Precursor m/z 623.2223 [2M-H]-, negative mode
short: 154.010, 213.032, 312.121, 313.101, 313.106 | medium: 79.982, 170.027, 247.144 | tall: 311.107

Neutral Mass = 312.1144
Formula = C14H20N2O4S
Rdbe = 6
Smiles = Cc1ccc(S(N)(=O)=O)c(C(=O)NC2CCCOCC2)c1
Instrument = Bruker timsTOF Pro 2
Collision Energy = 60 eV
Ccs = 241.1
